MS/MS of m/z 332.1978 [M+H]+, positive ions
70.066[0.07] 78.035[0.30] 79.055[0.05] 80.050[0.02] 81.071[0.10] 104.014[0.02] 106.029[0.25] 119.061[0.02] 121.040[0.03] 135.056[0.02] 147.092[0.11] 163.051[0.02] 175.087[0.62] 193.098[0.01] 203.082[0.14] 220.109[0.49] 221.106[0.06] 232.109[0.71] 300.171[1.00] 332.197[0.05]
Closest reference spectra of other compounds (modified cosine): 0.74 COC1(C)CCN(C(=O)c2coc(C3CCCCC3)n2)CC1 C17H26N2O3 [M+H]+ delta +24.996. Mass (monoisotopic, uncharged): 331.1896. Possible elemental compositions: C17H30ClNO3 (-2.7 ppm), C18H25N3O3 (+2.8 ppm), C15H29N3O3S (-7.4 ppm), C18H28ClF2N (+8.1 ppm); 23 CHNOPSFCl formulas within 10 ppm. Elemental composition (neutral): C18H25N3O3. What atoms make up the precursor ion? C18H26N3O3+. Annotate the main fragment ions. 300.171 C17H22N3O2+, 232.109 C12H14N3O2+, 220.109 C11H14N3O2+, 175.087 C10H11N2O+, 78.035 C5H4N+. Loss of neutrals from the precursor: CH4O (methanol) to 300.171. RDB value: 8. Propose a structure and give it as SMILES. COC1(C)CCN(C(=O)c2cccc(C(=O)N3CCCC3)n2)CC1. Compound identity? 2-(4-methoxy-4-methylpiperidine-1-carbonyl)-6-(pyrrolidine-1-carbonyl)pyridine. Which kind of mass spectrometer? Bruker timsTOF Pro 2. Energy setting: 20/40/60 eV combined. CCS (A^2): 182.7.
